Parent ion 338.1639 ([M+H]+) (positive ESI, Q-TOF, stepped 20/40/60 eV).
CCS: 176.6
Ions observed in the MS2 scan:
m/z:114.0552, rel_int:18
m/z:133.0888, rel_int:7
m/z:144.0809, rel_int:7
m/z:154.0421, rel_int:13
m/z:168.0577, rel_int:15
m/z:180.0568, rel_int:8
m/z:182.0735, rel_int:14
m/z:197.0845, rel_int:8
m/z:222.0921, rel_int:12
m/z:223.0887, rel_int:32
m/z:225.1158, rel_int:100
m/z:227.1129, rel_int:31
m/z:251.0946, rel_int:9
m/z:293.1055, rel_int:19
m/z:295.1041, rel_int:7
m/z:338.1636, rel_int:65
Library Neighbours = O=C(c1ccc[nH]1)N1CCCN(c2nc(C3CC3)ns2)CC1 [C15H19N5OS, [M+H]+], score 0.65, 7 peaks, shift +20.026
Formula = C17H24ClN3O2
Smiles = CCNC(=O)CC(=O)N1CCCN(c2cccc(Cl)c2C)CC1
